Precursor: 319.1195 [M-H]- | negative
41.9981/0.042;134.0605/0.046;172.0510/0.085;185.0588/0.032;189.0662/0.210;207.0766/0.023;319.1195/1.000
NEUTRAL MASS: 320.1273
CANDIDATE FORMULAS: C12H23F3O4S (-0.4 ppm), C18H16N4O2 (-1.7 ppm), C11H21FN6S2 (+4.6 ppm); 26 CHNOPSFCl formulas within 5 ppm
FORMULA: C18H16N4O2
SMILES: NC(=O)c1cccc(CCNC(=O)c2ccc3nccnc3c2)c1
INSTRUMENT: Orbitrap ID-X
COLLISION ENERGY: NCE 20%
